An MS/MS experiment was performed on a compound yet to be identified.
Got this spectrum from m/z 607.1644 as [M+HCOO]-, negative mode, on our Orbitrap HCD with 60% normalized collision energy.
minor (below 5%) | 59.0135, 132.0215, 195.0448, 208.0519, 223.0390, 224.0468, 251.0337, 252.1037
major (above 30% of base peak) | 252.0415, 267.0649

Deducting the [M+HCOO]- adduct from the precursor gives 607.1644 - 44.9982 = 562.1662 Da.
Formula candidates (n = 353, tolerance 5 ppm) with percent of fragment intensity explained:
C26H29Cl2FN6O3 0.0 ppm, 100%
C24H31Cl2F3N6S +0.3 ppm, 100%
C26H27N8O3PS -0.4 ppm, 100%
C34H27ClN2O4 +0.5 ppm, 100%
C27H30O13 -4.3 ppm, 99%
Coverage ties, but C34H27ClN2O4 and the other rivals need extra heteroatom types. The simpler C27H30O13 is right (-4.3 ppm; RDBE 13).
The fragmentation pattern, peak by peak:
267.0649 C16H11O4-, loss of C12H20O11
252.0415 C15H8O4-, loss of C13H23O11
Product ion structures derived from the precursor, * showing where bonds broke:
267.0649 *Oc1ccc2c(=O)c(-c3ccc(OC)cc3)coc2c1
252.0415 *Oc1ccc(-c2coc3cc(O*)ccc3c2=O)cc1
NPClassifier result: Shikimates and Phenylpropanoids / Isoflavonoids
Identification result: 4'-Methoxy-7-[6-O-D-apio-beta-D-furanosyl-beta-D-glucopyranosyloxy]isoflavone (C27H30O13) with SMILES COc1ccc(-c2coc3cc(OC4OC(COC5OCC(O)(CO)C5O)C(O)C(O)C4O)ccc3c2=O)cc1.
